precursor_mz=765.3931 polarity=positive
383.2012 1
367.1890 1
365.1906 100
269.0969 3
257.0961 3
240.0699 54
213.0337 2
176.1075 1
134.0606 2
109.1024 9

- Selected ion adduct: [2M+H]+
- Neutral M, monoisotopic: 382.1926
- Provide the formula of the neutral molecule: C19H30N2O4S
- Candidate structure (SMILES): CCCC1(O)CCN(C(=O)c2ccc(S(=O)(=O)NC(C)CC)cc2)CC1
- Which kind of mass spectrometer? Bruker timsTOF Pro 2
- Which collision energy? 60 eV
- CCS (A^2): 281.7
